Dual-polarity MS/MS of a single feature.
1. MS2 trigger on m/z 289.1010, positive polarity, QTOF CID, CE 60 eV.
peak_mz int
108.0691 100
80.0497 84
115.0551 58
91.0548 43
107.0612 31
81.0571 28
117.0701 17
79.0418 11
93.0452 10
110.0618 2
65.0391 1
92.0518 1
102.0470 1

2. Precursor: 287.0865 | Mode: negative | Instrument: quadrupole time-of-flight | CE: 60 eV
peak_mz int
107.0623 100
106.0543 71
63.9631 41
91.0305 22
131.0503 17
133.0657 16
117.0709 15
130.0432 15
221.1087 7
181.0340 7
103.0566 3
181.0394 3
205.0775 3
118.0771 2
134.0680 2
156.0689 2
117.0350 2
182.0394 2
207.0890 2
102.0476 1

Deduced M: 288.0937 from 289.1010 as [M+H]+, 288.0938 from 287.0865 as [M-H]-.
1. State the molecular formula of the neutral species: C15H16N2O2S
2. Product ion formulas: from the [M-H]- precursor, 117.0709 C9H9-; 107.0623 C6H7N2-; 106.0543 C6H6N2-; 91.0305 C5H3N2-; 63.9631 O2S-
3. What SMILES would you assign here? Cc1cnccc1NS(=O)(=O)c1ccc2c(c1)CCC2
